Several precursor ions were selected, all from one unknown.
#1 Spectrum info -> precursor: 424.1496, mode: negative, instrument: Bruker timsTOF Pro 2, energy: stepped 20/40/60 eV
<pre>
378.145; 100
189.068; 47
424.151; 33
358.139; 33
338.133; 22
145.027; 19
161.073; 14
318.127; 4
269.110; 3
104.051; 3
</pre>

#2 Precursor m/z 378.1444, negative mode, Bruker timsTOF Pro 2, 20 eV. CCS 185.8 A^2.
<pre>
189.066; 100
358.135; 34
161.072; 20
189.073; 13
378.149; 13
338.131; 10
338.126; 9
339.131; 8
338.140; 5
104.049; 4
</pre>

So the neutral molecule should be 379.1514 from 424.1496 as [M+HCOO]-, 379.1517 from 378.1444 as [M-H]-.
- Candidate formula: C19H20F3N3O2
- MS2 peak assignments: from the [M-H]- precursor, 338.131 C19H17FN3O2-; 161.072 C9H9N2O-
- Give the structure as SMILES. CNC(=O)c1cccc(CNC(=O)NC(C)c2ccc(C(F)(F)F)cc2)c1
